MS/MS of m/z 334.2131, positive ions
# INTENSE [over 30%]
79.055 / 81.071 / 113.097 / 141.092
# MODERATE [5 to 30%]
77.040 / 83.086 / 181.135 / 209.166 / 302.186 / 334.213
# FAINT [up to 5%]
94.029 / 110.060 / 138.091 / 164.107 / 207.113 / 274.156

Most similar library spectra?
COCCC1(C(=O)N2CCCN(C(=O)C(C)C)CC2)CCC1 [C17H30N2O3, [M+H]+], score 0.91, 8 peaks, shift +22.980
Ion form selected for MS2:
[M+H]+
Possible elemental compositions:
C18H27N3O3 (+1.7 ppm), C13H28ClN7O (+4.3 ppm), C18H27F4N (-6.4 ppm); 18 CHNOPSFCl formulas within 10 ppm
Give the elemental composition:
C18H27N3O3
Elucidated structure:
COCCC1(C(=O)N2CCC(NC(=O)c3ccc[nH]3)CC2)CCC1
Instrument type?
Bruker timsTOF Pro 2
Which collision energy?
stepped 20/40/60 eV
CCS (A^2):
182.6
